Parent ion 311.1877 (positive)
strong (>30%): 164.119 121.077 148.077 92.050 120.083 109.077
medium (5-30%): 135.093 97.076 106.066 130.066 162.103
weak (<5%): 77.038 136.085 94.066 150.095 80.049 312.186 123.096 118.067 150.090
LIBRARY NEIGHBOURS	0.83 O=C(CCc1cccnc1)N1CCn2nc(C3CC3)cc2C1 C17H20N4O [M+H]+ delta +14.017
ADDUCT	[M+H]+
CANDIDATE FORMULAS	C18H22N4O (+3.4 ppm), C18H30S2 (+4.9 ppm), C17H26O5 (+7.7 ppm), C11H19FN10 (+8.4 ppm); 22 CHNOPSFCl formulas within 10 ppm
FORMULA	C18H22N4O
GROUPS	amide; pyridine; pyrazole
SMILES	O=C(CCCc1cccnc1)N1CCn2nc(C3CC3)cc2C1
NAME	1-{2-cyclopropyl-4H,5H,6H,7H-pyrazolo[1,5-a]pyrazin-5-yl}-4-(pyridin-3-yl)butan-1-one
INSTRUMENT	Bruker timsTOF Pro 2
COLLISION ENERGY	40 eV
CCS	167.1
